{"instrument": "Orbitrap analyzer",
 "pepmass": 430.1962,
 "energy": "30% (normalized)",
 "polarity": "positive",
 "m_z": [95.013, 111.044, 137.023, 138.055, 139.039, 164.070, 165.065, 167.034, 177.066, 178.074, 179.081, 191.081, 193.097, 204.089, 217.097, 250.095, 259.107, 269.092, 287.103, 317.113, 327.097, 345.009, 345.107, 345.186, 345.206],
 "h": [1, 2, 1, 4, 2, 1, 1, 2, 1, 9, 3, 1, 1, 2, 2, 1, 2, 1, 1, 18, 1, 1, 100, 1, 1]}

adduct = [M+H]+
neutral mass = 429.1900
formula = C22H27N3O6
fragments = 345.107 C17H17N2O6+, 317.113 C16H17N2O5+, 178.074 C9H10N2O2+, 138.055 C7H8NO2+
smiles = O=C(COc1coc(CN2CCN(C(=O)c3ccco3)CC2)cc1=O)N1CCCCC1
